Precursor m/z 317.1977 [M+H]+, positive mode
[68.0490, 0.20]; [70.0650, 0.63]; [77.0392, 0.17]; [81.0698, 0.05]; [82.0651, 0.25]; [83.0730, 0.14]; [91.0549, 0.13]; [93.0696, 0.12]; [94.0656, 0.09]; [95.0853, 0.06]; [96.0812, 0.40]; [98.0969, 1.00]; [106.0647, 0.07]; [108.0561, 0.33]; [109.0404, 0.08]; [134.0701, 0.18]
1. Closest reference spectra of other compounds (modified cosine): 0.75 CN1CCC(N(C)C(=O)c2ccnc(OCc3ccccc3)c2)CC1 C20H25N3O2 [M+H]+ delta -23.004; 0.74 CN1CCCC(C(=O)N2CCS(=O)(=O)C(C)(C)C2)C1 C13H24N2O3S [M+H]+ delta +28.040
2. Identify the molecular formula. C17H24N4O2
3. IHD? 8
4. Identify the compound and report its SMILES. Cn1cc(-c2cc(CN3CCCC4C(O)C(C)(C)C43)on2)cn1
5. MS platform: Bruker timsTOF Pro 2
6. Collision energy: 60 eV
7. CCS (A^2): 180.7
